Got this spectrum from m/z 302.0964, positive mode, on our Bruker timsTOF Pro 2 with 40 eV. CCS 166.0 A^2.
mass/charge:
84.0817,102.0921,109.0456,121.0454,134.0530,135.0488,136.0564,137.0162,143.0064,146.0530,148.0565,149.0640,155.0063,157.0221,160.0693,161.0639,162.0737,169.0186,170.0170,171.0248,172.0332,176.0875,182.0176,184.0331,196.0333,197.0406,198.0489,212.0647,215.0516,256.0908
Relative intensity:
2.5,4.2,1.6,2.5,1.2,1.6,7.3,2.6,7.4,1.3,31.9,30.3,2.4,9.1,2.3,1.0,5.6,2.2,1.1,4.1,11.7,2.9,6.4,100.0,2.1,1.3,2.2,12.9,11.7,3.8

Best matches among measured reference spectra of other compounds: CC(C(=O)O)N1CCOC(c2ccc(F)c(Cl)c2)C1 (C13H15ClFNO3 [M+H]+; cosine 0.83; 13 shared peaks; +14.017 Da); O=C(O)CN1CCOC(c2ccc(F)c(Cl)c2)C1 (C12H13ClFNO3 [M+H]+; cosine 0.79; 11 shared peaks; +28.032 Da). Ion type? [M+H]+. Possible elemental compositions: C14H17ClFNO3 (+3.4 ppm), C12H14ClF2N5 (-4.8 ppm), C8H12FN9OS (+7.2 ppm), C17H13F2NO2 (-7.7 ppm); 44 CHNOPSFCl formulas within 10 ppm. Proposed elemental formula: C14H17ClFNO3. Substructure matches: carboxylic acid; tertiary amine; benzene ring; morpholine; aryl fluoride; aryl chloride. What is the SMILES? CCC(C(=O)O)N1CCOC(c2ccc(F)cc2Cl)C1.
